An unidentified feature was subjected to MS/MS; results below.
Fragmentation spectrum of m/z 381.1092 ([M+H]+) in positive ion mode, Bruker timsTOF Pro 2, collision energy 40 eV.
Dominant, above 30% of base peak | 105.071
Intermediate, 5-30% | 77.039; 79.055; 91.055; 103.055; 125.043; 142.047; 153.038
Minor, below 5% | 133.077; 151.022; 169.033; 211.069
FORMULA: C18H18F2N2O3S
SMILES: c1(F)cccc(F)c1N1CCC(NS(=O)(=O)c2ccc(C)cc2C)C1=O
NAME: N-[1-(2,6-difluorophenyl)-2-oxopyrrolidin-3-yl]-2,4-dimethylbenzene-1-sulfonamide
